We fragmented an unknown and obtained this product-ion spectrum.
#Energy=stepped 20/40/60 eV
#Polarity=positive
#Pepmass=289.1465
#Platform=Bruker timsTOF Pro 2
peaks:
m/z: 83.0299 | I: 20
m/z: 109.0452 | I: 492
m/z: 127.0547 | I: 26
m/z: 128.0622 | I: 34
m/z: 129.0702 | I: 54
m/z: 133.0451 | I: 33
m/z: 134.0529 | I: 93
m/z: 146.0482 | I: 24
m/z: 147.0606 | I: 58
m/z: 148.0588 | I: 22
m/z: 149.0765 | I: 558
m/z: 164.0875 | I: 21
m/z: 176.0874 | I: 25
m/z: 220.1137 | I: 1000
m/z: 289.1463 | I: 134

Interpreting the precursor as [M+H]+ gives M = 289.1465 - 1.0073, i.e. 288.1392 Da.
Exam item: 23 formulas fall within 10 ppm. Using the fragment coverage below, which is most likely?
C12H18F2N4O2 -1.9 ppm, 89%
C15H17FN4O +2.0 ppm, 98%
C8H14F2N10 +7.4 ppm, 57%
C12H21FN4OS -9.7 ppm, 49%
The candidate C15H17FN4O wins on explained fragment intensity; error +2.0 ppm, RDBE 9.
The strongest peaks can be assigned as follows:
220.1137 C13H15FNO+, loss of C2H3N3
149.0765 C10H10F+, loss of C5H8N4O
147.0606 C10H8F+, loss of C5H10N4O
134.0529 C9H7F+, loss of C6H11N4O
133.0451 C9H6F+, loss of C6H12N4O
129.0702 C10H9+, loss of C5H9FN4O
109.0452 C7H6F+, loss of C8H12N4O; fluorobenzyl
The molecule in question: 1-(7-fluoro-1-methyl-1,2,3,4-tetrahydroisoquinolin-2-yl)-3-(1H-1,2,4-triazol-1-yl)propan-1-one (C15H17FN4O), SMILES CC1c2cc(F)ccc2CCN1C(=O)CCn1cncn1.
